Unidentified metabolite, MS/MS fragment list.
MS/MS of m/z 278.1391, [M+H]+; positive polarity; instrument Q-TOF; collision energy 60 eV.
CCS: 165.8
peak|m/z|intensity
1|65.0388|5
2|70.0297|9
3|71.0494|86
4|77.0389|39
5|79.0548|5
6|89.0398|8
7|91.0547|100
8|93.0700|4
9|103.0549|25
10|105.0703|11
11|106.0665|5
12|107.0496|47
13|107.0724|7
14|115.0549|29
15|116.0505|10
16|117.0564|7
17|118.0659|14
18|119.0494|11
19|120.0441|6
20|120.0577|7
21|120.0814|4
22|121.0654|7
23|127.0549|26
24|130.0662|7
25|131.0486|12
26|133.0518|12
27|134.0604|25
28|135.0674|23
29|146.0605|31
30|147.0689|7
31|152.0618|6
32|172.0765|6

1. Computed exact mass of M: 277.1314
2. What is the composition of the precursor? C15H20NO4+
3. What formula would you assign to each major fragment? 146.0605 C9H8NO+, 127.0549 C10H7+, 115.0549 C9H7+, 107.0496 C7H7O+, 103.0549 C8H7+, 91.0547 C7H7+, 77.0389 C6H5+, 71.0494 C4H7O+
4. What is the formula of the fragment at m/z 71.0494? C4H7O+
5. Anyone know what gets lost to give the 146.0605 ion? C6H12O3
6. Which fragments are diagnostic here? 91.0547 = benzyl/tropylium, 77.0389 = phenyl
7. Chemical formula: C15H19NO4
8. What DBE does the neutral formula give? 7
9. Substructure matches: amide, phenol, benzene ring, morpholine
10. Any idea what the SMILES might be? O=C(C1CCCO1)N1CCOC(c2cccc(O)c2)C1
